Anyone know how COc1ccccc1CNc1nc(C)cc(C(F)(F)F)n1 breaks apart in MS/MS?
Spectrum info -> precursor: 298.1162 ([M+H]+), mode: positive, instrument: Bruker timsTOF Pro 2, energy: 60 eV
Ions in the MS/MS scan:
65.038[8] 77.038[2] 91.054[100] 116.031[2] 143.042[3]
